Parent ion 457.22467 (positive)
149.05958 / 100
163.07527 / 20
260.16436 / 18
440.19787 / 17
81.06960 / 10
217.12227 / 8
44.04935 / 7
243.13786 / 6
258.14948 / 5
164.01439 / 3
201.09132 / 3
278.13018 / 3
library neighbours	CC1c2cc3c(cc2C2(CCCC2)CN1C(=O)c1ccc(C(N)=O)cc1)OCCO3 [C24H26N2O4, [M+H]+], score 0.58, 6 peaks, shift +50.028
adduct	[M+NH4]+
candidate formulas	C24H26FN3O4 (+0.3 ppm), C16H28ClF2N7O3 (-0.4 ppm), C25H27F2N3S (+3.3 ppm), C17H23F2N9O3 (+3.8 ppm), C24H29N3O3S (-4.8 ppm); 75 CHNOPSFCl formulas within 5 ppm
formula	C24H26FN3O4
groups	amide, urea, benzene ring, aryl fluoride
smiles	CC1c2cc3c(cc2C2(CCCC2)CN1C(=O)Nc1ccc(F)c(C(N)=O)c1)OCCO3
instrument	Orbitrap ID-X
collision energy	merged NCE 20/30/60
